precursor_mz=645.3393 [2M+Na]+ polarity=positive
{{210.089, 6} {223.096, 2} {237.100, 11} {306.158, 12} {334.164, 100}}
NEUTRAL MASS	311.1746
FORMULA	C17H21N5O
PRECURSOR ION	C34H42N10NaO2+
FRAGMENTS	334.164 C17H21N5NaO+, 210.089 C12H13NNaO+
SMILES	O=C(NC1(c2nnn(CC3CC3)n2)CCCC1)c1ccccc1
INSTRUMENT	Bruker timsTOF Pro 2
COLLISION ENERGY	20/40/60 eV combined
CCS	263.0
